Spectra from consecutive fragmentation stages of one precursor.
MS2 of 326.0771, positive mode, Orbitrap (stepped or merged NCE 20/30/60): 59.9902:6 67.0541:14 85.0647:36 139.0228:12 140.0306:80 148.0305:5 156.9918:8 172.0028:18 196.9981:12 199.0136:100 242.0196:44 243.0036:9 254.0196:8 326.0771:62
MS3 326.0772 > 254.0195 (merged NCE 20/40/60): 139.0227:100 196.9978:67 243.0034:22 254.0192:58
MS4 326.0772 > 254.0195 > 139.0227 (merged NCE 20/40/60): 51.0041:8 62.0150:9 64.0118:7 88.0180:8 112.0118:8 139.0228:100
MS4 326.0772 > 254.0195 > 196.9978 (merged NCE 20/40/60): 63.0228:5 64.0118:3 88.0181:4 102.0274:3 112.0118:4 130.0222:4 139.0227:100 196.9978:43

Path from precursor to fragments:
C14H14F2N3O2S+ -(C4H8O)-> C10H6F2N3OS+ -(C2H3NO)-> C8H3F2N2S+
{"adduct": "[M+H]+", "formula": "C14H13F2N3O2S", "smiles": "O=C(NCC1CCCO1)c1nnc(-c2c(F)cccc2F)s1"}
